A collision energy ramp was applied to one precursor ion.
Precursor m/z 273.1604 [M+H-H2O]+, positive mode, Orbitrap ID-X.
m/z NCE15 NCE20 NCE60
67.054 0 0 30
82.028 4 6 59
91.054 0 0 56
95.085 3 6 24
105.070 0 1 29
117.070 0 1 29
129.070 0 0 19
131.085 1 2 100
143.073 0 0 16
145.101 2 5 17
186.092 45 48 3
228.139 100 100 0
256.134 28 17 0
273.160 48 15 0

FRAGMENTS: 256.134 C16H18NO2+; 228.139 C15H18NO+; 186.092 C12H12NO+; 145.101 C11H13+; 143.073 C10H9N+; 117.070 C9H9+; 105.070 C8H9+; 95.085 C7H11+
FORMULA: C16H22N2O3
SMILES: CC(=CC=CC=CCc1cnco1)C(O)C(C)(C)C(N)=O
NAME: Phthoxazolin
